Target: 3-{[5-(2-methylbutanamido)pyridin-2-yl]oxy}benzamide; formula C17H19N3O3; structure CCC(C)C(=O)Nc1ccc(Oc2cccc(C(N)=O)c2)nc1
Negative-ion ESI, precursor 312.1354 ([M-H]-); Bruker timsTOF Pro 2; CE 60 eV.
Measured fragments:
135.021=100 "C6H3N2O2-";108.034=16 "C5H4N2O-";107.025=13 "C5H3N2O-";136.041=4 "C7H6NO2-";193.099=4 "C10H13N2O2-";109.041=3 "C5H5N2O-"
